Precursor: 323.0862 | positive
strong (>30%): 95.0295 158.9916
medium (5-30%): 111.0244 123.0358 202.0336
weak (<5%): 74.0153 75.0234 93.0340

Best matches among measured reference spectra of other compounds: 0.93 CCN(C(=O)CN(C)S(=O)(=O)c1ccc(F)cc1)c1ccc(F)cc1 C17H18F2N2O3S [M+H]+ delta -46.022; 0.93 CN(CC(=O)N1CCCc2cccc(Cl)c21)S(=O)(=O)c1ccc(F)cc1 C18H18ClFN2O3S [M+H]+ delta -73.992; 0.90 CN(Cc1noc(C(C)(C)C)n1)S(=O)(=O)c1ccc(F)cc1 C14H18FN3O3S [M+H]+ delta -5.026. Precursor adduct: [M+H]+. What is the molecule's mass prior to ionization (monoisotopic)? 322.0787. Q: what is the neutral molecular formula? C15H15FN2O3S. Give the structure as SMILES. CN(CC(=O)Nc1ccccc1)S(=O)(=O)c1ccccc1F. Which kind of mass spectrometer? Bruker timsTOF Pro 2. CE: 40 eV. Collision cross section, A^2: 168.6.
